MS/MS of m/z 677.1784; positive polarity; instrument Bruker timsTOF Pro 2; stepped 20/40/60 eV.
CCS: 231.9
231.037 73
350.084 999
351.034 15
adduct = [2M+Na]+
formula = C13H12F3N5O2
precursor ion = C26H24F6N10NaO4+
smiles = O=C1C(n2nnn(-c3ccccc3)c2=O)CCN1CC(F)(F)F
